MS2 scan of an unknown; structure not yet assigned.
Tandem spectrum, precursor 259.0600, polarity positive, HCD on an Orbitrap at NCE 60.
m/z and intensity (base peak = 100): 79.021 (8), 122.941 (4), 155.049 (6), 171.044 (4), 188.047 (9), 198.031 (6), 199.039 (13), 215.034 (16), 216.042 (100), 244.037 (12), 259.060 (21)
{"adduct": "[M+H]+", "fragments": "244.037 C13H8O5+, 216.042 C12H8O4+, 215.034 C12H7O4+, 199.039 C12H7O3+, 198.031 C12H6O3+", "neutral_losses": "CH3 (a methyl radical) to 244.037", "formula": "C14H10O5", "class": "Benzopyrans", "smiles": "Oc1ccc2oc3cc(OC)cc(O)c3c(=O)c2c1", "name": "Gentisin"}
